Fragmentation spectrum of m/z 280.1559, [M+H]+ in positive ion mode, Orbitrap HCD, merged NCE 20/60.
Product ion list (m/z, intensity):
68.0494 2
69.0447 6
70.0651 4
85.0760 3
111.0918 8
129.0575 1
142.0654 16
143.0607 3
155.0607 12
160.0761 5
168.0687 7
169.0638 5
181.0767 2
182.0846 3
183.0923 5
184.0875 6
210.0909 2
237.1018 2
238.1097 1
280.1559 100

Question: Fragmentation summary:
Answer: 70.0651 C4H8N+
Question: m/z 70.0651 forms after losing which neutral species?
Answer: C12H10N4
Question: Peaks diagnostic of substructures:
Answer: 70.0651 = pyrrolinium (proline/pyrrolidine immonium)
Question: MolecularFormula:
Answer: C16H17N5
Question: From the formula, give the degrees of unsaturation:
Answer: 11
Question: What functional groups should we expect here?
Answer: aniline nitrogen; benzene ring; pyridine; pyrrolidine
Question: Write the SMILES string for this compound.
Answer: Cn1c(-c2cccc3cccnc23)nnc1N1CCCC1
Question: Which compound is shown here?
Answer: 8-[4-methyl-5-(pyrrolidin-1-yl)-4H-1,2,4-triazol-3-yl]quinoline
